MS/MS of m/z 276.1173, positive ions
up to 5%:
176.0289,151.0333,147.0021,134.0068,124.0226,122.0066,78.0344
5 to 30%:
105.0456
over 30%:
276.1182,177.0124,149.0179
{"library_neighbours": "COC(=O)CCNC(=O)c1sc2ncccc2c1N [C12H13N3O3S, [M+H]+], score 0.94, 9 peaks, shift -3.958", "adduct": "[M+H]+", "candidate_formulas": "C14H17N3OS (+2.9 ppm), C13H19ClFNO2 (+4.3 ppm), C15H18NO2P (+9.1 ppm), C11H21N3OS2 (-9.4 ppm); 26 CHNOPSFCl formulas within 10 ppm", "formula": "C14H17N3OS", "smiles": "Nc1c(C(=O)NC2CCCCC2)sc2ncccc12", "instrument": "Bruker timsTOF Pro 2", "collision_energy": "20/40/60 eV combined", "ccs": "170.6"}
